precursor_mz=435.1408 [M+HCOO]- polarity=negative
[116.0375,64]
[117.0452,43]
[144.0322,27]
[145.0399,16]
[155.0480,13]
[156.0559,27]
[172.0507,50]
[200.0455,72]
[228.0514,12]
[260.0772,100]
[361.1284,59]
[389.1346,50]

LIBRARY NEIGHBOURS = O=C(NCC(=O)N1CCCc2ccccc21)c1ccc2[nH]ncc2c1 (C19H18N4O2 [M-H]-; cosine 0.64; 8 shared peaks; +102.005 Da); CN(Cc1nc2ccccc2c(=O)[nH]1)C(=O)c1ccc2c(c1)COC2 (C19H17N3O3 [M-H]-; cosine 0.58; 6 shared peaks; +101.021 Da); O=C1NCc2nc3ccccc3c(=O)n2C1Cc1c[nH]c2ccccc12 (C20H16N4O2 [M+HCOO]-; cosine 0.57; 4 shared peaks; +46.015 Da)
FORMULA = C20H18N6O3
FRAGMENTS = 389.1346 C20H17N6O3-, 260.0772 C11H10N5O3-, 228.0514 C10H6N5O2-
NEUTRAL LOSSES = CH2O2 (formic acid from the adduct) to 389.1346
GROUPS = ester, amide, methoxy, benzene ring, indole
SMILES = COC(=O)C(Cc1c[nH]c2ccccc12)NC(=O)c1ccc(-n2cnnn2)cc1
INSTRUMENT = Orbitrap ID-X, MSn scans merged into one pseudo-MS2
COLLISION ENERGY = merged NCE 15/20/40/60
